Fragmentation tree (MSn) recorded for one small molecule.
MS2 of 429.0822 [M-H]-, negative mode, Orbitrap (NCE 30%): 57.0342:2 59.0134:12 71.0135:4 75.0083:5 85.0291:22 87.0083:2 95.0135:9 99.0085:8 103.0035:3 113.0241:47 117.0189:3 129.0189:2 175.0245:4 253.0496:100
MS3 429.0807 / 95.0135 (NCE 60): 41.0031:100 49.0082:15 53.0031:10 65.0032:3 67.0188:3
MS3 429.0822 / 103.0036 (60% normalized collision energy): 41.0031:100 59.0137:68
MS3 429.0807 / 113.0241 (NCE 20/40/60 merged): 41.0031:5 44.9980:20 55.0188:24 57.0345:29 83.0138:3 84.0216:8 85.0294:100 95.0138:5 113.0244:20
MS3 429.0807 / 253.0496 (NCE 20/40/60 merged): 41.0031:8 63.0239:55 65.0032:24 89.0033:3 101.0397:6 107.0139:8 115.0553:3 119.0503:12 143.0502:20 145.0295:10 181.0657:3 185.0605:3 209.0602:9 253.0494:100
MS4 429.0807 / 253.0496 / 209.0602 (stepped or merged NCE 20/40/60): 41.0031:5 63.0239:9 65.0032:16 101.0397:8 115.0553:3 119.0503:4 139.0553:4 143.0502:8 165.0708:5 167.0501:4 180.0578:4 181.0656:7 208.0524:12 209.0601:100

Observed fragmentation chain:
C21H17O10-, minus C16H14O8 gives C5H3O2-
C21H17O10-, minus C18H14O6 gives C3H3O4-
C21H17O10-, minus C16H12O7 gives C5H5O3-
C21H17O10-, minus C6H8O6 gives C15H9O4-, minus CO2 gives C14H9O2-
formula: C21H18O10
np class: Shikimates and Phenylpropanoids; Flavonoids
name: Chrysin 7-glucuronide
smiles: O=C(O)C1OC(Oc2cc(O)c3c(=O)cc(-c4ccccc4)oc3c2)C(O)C(O)C1O
reported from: Scutellaria comosa, Scutellaria schachristanica and 9 more
